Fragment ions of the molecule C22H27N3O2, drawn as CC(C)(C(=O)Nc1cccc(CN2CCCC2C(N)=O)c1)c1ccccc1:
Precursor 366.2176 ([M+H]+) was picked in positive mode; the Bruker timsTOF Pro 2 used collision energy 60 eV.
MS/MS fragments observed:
**above 30% of base peak** 91.0544 [C7H7+] 119.0857 [C9H11+] 132.0447 [C8H6NO+]
**5-30%** 95.0857 105.0702 [C8H9+] 106.0663 [C7H8N+] 165.0704 167.0806 180.0841 181.0894 182.0974 209.1229 210.0920 224.1435 [C16H18N+]
